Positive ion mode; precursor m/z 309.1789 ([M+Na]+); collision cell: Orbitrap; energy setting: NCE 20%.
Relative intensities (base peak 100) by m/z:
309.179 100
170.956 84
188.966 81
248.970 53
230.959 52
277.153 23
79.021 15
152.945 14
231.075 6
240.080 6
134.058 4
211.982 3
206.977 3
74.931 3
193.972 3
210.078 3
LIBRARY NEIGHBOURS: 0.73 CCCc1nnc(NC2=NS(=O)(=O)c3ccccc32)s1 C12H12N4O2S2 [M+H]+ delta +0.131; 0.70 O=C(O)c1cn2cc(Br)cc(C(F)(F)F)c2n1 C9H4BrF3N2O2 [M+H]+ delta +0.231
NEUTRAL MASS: 286.1893
CANDIDATE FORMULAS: C14H26N2O4 (+1.5 ppm), C15H22N6 (-3.2 ppm), C17H25F3 (-4.0 ppm)
FORMULA: C14H26N2O4
FRAGMENTS: 277.153 C13H22N2NaO3+, 134.058 C6H9NNaO+
NEUTRAL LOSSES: CH4O (methanol) to 277.153
GROUPS: carboxylic acid; methoxy; urea; pyrrolidine
SMILES: CCC(CC)(CNC(=O)N1CCC(C)(C(=O)O)C1)OC
